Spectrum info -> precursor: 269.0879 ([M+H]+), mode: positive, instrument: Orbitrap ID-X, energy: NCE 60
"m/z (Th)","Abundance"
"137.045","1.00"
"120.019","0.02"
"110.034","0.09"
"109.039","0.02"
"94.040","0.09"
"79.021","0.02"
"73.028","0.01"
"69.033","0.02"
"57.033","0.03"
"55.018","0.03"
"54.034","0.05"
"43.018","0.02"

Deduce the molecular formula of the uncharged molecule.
C10H12N4O5
Assigned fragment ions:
137.045 C5H5N4O+, 57.033 C3H5O+, 55.018 C3H3O+
Structural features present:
alcohol, pyrazole, pyrimidine
Best-matching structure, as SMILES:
OCC1OC(n2ncc3c(O)ncnc32)C(O)C1O
